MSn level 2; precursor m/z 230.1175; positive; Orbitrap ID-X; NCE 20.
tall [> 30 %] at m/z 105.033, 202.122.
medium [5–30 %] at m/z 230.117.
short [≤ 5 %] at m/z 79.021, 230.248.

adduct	[M+H-H2O]+
formula	C14H17NO3
diagnostic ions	105.033 = benzoyl
rdbe	7
groups	carboxylic acid, amide, benzene ring, piperidine
smiles	CC1(C(=O)O)CCCCN1C(=O)c1ccccc1
